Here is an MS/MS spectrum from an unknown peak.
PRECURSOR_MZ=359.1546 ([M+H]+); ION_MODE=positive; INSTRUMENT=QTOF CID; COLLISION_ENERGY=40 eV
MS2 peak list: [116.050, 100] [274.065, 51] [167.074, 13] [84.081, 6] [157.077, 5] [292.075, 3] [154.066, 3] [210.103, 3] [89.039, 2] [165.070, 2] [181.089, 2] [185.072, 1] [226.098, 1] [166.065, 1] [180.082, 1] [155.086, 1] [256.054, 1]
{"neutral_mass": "358.1463", "neutral_losses": "C5H11N (piperidine) to 274.065", "formula": "C18H22N4O2S", "groups": "nitrile, sulfonamide, benzene ring, piperidine, pyrazole", "smiles": "Cc1nn(Cc2ccccc2C#N)c(C)c1S(=O)(=O)N1CCCCC1"}
